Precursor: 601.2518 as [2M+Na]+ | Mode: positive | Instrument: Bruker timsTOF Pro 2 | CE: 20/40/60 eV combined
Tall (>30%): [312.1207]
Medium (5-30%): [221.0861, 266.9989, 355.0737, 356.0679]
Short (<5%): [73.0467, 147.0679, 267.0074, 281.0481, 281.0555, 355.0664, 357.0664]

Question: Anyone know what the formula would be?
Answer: C16H19NO4
Question: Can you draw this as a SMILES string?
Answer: COc1cccc(C2CC2C(=O)N2CCC(C(=O)O)C2)c1
